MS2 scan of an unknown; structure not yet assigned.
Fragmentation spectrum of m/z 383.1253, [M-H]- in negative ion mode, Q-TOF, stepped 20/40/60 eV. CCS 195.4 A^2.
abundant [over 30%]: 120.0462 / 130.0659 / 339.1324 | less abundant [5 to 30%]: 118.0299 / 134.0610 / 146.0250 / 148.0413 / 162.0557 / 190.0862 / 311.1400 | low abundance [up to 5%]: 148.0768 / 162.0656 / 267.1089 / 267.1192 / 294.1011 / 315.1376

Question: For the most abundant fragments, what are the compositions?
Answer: 311.1400 C18H19N2O3-; 130.0659 C9H8N-; 120.0462 C7H6NO-
Question: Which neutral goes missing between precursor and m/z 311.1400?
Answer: C2O3
Question: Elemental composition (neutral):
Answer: C20H20N2O6
Question: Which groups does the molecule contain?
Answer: carboxylic acid; amide; lactam; methoxy; benzene ring
Question: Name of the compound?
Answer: 2-methoxy-5-{[2-(2-methyl-3-oxo-3,4-dihydro-2H-1,4-benzoxazin-4-yl)acetamido]methyl}benzoic acid
Question: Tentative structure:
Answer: c12ccccc1N(CC(=O)NCc1ccc(OC)c(C(=O)O)c1)C(=O)C(C)O2
